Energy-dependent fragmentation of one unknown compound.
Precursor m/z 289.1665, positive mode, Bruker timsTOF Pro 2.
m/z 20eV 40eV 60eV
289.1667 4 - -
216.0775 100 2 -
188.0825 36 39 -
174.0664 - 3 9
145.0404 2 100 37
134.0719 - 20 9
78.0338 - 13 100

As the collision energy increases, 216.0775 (C11H10N3O2+) gives way to 78.0338 (C5H4N+) as the dominant ion.
- What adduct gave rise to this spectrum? [M+H]+
- Assign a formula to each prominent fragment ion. 216.0775 C11H10N3O2+; 188.0825 C10H10N3O+; 145.0404 C8H5N2O+; 134.0719 C7H8N3+; 78.0338 C5H4N+
- Composition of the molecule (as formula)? C15H20N4O2
- Predicted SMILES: CCN(CC)C(=O)CN(C)c1cc(=O)n2ccccc2n1
